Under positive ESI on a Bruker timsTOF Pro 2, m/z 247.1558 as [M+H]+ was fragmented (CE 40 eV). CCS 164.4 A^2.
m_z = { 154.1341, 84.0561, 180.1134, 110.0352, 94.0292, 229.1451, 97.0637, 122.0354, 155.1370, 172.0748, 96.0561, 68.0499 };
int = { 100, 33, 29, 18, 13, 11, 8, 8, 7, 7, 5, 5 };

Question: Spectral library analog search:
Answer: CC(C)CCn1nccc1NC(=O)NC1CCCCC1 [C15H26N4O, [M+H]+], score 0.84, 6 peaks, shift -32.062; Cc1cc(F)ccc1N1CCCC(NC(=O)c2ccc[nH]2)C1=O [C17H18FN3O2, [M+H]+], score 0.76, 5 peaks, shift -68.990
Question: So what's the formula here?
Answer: C13H18N4O
Question: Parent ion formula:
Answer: C13H19N4O+
Question: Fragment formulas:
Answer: 180.1134 C9H14N3O+, 154.1341 C8H16N3+, 84.0561 C3H6N3+
Question: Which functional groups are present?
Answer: amide, pyrazole
Question: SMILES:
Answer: CC(C)CCc1cc(NC(=O)c2ccc[nH]2)[nH]n1
